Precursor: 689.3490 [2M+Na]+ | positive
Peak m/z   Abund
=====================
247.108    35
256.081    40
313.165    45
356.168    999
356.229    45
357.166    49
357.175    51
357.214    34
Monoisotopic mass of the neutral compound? 333.1801. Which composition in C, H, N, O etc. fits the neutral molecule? C16H23N5O3. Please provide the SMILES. CCn1nc(C(=O)N(C)Cc2nc(C)no2)c2c1C(C)OC(C)C2. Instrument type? Bruker timsTOF Pro 2. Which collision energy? 40 eV. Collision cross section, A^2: 248.6.
